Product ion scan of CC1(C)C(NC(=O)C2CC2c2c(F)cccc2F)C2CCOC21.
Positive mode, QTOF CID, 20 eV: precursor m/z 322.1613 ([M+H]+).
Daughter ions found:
{"ms2": [[322.163, 1000, "C18H22F2NO2+"], [181.047, 655, "C10H7F2O+"], [125.097, 317, "C8H13O+"], [142.123, 170, "C8H16NO+"], [198.074, 105, "C10H10F2NO+"], [153.052, 34, "C9H7F2+"]]}
CCS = 172.9
